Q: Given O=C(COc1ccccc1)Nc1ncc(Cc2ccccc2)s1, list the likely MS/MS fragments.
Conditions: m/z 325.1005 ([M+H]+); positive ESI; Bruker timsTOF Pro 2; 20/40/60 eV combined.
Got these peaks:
major	91.055, 203.064, 325.101
moderate	77.039, 130.066, 190.056, 191.064
CCS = 181.1
